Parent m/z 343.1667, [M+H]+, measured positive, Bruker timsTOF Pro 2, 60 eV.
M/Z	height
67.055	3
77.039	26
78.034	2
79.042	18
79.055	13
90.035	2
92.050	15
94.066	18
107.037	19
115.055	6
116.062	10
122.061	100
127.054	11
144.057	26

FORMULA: C19H22N2O4
SMILES: O(C)c1cccc(C2CC(O)CN2C(=O)Cc2cccc(OC)n2)c1
